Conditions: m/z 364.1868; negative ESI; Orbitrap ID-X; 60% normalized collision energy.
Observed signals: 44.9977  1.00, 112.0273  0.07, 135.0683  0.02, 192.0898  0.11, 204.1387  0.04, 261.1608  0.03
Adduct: [M+HCOO]-
Candidate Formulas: C17H28ClF2N (+2.4 ppm), C15H27F2N3S (-2.4 ppm), C17H25N3O3 (-3.1 ppm), C15H24F3N3O (+4.5 ppm); 8 CHNOPSFCl formulas within 5 ppm
Formula: C17H25N3O3
Smiles: CCc1cc(C(=O)N(CC(=O)NC)CC2CCC2)cn(C)c1=O
Name: 2-[N-(cyclobutylmethyl)-1-(5-ethyl-1-methyl-6-oxo-1,6-dihydropyridin-3-yl)formamido]-N-methylacetamide
